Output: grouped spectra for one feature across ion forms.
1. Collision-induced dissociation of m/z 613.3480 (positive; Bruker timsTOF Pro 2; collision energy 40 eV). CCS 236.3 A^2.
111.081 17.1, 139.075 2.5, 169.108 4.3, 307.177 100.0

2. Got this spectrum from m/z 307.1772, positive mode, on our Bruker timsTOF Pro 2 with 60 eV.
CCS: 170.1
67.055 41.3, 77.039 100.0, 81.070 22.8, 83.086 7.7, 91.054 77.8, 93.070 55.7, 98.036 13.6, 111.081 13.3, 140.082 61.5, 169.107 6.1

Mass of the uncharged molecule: 306.1704 from 613.3480 as [2M+H]+, 306.1699 from 307.1772 as [M+H]+.
1. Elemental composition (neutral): C15H22N4O3
2. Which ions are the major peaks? from the [M+H]+ precursor, 140.082 C6H10N3O+, 93.070 C7H9+, 91.054 C7H7+, 77.039 C6H5+, 67.055 C5H7+
3. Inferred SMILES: CC1(C(=O)N2CCCC(c3nc(=O)[nH][nH]3)C2)CC2CCC1O2
